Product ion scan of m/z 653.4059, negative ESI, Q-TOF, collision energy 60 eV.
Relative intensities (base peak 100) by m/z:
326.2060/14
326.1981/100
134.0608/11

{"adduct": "[2M-H]-", "formula": "C18H25N5O", "fragments": "326.1981 C18H24N5O-; 134.0608 C8H8NO-", "smiles": "CNc1cc(N2CCCC2CNC(C)c2cccc(O)c2)ncn1"}
